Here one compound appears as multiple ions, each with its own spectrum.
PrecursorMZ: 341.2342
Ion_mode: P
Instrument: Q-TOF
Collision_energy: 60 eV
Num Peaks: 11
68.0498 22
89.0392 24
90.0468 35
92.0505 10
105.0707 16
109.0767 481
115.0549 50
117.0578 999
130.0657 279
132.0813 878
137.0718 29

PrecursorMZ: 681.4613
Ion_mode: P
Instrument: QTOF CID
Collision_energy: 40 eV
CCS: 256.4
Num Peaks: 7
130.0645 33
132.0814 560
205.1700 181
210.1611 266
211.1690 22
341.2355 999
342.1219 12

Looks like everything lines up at 340.2269 from 341.2342 as [M+H]+; 340.2270 from 681.4613 as [2M+H]+ neutral.
Neutral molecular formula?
C20H28N4O
Peak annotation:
from the [2M+H]+ precursor, 341.2355 C20H29N4O+, 210.1611 C11H20N3O+, 205.1700 C13H21N2+, 132.0814 C9H10N+, 130.0645 C9H8N+
Suggested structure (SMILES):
Cc1n[nH]c(C)c1CC(=O)N(CC(C)C)C1CCCc2cccnc21
